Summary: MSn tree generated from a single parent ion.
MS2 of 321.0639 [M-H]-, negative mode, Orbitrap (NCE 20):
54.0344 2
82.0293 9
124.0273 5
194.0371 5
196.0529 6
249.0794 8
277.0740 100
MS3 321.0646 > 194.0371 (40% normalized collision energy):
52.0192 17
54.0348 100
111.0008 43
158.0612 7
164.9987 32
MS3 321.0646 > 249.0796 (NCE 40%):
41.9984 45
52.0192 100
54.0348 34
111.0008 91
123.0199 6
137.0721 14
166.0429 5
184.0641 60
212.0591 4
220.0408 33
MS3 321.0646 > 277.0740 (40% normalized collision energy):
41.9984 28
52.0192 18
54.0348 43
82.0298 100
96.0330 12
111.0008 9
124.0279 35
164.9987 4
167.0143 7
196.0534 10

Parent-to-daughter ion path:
C15H14ClN2O4- -(C5H5NO3)-> C10H9ClNO-
C15H14ClN2O4- -(C2O3)-> C13H14ClN2O-
C15H14ClN2O4- -(CO2)-> C14H14ClN2O2-
formula: C15H15ClN2O4
smiles: CCC(NC(=O)c1ncoc1C)(C(=O)O)c1ccc(Cl)cc1
